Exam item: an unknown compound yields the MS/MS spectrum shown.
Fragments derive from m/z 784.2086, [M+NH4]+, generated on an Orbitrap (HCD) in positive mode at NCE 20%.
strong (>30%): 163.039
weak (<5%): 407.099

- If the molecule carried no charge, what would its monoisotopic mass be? 766.1745
- Elemental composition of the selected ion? C37H38NO18+
- Assign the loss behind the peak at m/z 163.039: C28H31NO15
- What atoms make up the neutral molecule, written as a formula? C37H34O18
- Can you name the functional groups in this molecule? carboxylic acid; ester; phenol; benzene ring
- Compound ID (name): 2,3,4-tris[[(E)-3-(3,4-dihydroxyphenyl)prop-2-enoyl]oxy]-5-(2-methylpropanoyloxy)hexanedioic acid
- Suggested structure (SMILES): CC(C)C(=O)OC(C(=O)O)C(OC(=O)C=Cc1ccc(O)c(O)c1)C(OC(=O)C=Cc1ccc(O)c(O)c1)C(OC(=O)C=Cc1ccc(O)c(O)c1)C(=O)O
